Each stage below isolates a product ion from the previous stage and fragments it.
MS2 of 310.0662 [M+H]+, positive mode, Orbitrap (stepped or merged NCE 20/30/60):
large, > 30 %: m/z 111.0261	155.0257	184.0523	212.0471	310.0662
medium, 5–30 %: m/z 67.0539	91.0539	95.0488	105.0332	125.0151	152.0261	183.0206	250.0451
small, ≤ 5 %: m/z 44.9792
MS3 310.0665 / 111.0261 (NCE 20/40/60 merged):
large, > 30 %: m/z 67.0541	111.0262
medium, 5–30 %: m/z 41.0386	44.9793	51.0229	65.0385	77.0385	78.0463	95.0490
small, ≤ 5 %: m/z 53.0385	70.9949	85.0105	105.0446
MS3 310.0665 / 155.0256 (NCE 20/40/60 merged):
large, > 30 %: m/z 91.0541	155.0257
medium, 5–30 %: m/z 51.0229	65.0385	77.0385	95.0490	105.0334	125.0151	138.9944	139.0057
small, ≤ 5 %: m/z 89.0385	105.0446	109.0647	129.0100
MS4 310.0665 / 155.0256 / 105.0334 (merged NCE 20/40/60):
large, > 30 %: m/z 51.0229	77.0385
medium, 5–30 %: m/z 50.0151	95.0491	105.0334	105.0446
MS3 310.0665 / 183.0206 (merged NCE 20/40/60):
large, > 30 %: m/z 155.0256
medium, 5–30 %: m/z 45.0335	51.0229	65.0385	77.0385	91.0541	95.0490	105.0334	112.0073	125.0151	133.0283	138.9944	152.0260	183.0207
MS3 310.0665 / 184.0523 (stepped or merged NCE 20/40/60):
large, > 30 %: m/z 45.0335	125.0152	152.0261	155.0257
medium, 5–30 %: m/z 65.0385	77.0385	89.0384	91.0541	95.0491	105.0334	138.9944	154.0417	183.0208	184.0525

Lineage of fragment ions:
C15H17ClNO2S+, minus C9H10ClNO2 gives C6H7S+
C15H17ClNO2S+, minus C7H9NOS gives C8H8ClO+, minus CH3Cl gives C7H5O+
C15H17ClNO2S+, minus C6H9NS gives C9H8ClO2+
C15H17ClNO2S+, minus C6H6OS gives C9H11ClNO+
Give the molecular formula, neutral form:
C15H16ClNO2S
Q: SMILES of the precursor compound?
COC(=O)C(NCCc1cccs1)c1ccccc1Cl
